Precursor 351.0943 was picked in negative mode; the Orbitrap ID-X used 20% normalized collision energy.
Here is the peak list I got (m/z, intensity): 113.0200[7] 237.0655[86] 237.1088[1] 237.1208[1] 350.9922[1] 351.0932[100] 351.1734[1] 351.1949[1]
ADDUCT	[M-H]-
FORMULA	C20H14F2N2O2
RDBE	14
GROUPS	amide; benzene ring; aryl fluoride
SMILES	O=C(Nc1ccccc1)c1ccc(NC(=O)c2cc(F)ccc2F)cc1
